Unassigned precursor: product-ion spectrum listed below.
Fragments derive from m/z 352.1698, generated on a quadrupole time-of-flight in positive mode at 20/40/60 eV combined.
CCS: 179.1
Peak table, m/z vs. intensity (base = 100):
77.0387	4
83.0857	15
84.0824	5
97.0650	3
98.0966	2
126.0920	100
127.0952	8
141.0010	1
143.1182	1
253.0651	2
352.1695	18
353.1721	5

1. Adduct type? [M+H]+
2. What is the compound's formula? C17H25N3O3S
3. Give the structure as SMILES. CC1CCN(C(=O)N2CCN(S(=O)(=O)c3ccccc3)CC2)CC1
